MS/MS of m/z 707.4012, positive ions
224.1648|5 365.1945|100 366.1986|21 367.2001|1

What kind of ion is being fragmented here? [2M+Na]+. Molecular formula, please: C19H26N4O2. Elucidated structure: CC(C)CC1CCCN(C(=O)CCc2nc(-c3ccccn3)no2)C1. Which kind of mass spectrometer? Bruker timsTOF Pro 2. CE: 60 eV. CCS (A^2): 259.7.
